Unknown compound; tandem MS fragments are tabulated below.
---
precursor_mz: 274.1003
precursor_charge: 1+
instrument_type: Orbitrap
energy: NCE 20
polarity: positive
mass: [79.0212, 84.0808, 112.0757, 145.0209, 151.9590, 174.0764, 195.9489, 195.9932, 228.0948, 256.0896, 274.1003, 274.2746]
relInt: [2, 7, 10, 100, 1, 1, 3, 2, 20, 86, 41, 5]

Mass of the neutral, [M+H]+ basis: 274.1003 - 1.0073 = 273.0930 Da
5 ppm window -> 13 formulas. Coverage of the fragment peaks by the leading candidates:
C12H17FNO3P +0.1 ppm, 53%
C11H13F2N3O3 +1.9 ppm, 96%
C16H16ClNO +3.6 ppm, 44%
C15H16NO2P +4.2 ppm, 44%
Preferred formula C11H13F2N3O3 -- +1.9 ppm, RDBE 6, strongest fragment support.
Fragment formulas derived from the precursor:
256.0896 C11H12F2N3O2+, loss of water (H2O)
228.0948 C10H12F2N3O+, loss of formic acid (or H2O + CO) (CH2O2)
145.0209 C5H3F2N2O+, loss of C6H11NO2
112.0757 C6H10NO+, loss of C5H4F2N2O2
84.0808 C5H10N+, loss of C6H4F2N2O3; tetrahydropyridinium (piperidine type)
Substructure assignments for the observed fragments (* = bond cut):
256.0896 *C(=O)C1CCCN(C(=O)c2cnn(C(F)F)c2)C1
228.0948 *C1CCCN(C(=O)c2cnn(C(F)F)c2)C1
145.0209 *C(=O)c1cnn(C(F)F)c1
84.0808 *C1CCCN(*)C1
The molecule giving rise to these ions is n1cc(C(=O)N2CCCC(C(=O)O)C2)cn1C(F)F (C11H13F2N3O3).
Remember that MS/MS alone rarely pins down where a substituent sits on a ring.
